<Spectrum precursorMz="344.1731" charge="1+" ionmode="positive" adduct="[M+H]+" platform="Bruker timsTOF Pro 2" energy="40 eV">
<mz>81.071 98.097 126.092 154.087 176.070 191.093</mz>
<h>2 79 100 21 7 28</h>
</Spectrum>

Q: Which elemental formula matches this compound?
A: C17H21N5O3
Q: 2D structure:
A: COc1ccccc1-c1nnc(NC(=O)CN2CCCCCC2=O)[nH]1
